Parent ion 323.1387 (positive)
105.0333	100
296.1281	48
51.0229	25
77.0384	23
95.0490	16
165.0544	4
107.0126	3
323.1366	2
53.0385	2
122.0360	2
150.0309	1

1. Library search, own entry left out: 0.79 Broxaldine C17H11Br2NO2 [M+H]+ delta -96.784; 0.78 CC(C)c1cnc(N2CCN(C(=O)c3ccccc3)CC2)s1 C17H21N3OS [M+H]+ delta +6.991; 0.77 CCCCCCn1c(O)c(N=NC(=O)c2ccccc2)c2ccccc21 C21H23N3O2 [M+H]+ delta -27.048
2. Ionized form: [M+H]+
3. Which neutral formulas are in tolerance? C19H18N2O3 (-1.0 ppm), C15H22F3O2P (+1.5 ppm), C13H23ClF4O2 (-2.6 ppm), C16H19FN2O4 (-4.5 ppm); 24 CHNOPSFCl formulas within 5 ppm
4. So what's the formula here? C19H18N2O3
5. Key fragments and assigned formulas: 296.1281 C18H18NO3+; 105.0333 C7H5O+; 95.0490 C6H7O+; 77.0384 C6H5+
6. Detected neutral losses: CHN (hydrogen cyanide) to 296.1281
7. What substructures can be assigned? amide, methoxy, nitrile, benzene ring
8. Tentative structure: COc1cc2c(cc1OC)C(C#N)N(C(=O)c1ccccc1)CC2
9. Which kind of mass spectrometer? Orbitrap ID-X, MSn scans merged into one pseudo-MS2
10. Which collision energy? stepped or merged NCE 15/20/40/60
